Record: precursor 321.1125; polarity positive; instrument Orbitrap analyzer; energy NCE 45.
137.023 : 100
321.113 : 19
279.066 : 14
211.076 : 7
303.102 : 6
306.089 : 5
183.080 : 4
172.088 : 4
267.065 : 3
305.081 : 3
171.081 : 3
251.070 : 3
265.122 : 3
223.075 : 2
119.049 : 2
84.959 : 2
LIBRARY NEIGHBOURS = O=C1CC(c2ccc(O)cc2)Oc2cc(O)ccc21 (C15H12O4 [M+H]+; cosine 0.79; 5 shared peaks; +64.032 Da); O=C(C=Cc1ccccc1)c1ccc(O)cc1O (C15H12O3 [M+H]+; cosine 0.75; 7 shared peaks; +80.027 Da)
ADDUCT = [M+H]+
NEUTRAL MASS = 320.1049
FORMULA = C20H16O4
NEUTRAL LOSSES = CH3 (a methyl radical) to 306.089; H2O (water) to 303.102
GROUPS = phenol; benzene ring
SMILES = CC1(C)C=Cc2cc(-c3coc4cc(O)ccc4c3=O)ccc2O1
NAME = Corylin
